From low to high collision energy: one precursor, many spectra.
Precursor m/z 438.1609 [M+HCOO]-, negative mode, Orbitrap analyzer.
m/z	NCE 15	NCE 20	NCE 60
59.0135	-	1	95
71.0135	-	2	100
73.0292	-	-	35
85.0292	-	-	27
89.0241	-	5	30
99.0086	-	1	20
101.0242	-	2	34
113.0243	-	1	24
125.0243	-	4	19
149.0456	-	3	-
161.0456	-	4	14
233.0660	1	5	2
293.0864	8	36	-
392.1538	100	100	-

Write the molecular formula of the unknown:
C16H27NO10
Name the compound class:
Organic oxygen compounds > Organooxygen compounds > Carbohydrates and carbohydrate conjugates
Propose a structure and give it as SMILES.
CC(C)C(C#N)OC1OC(COC2OCC(O)(CO)C2O)C(O)C(O)C1O
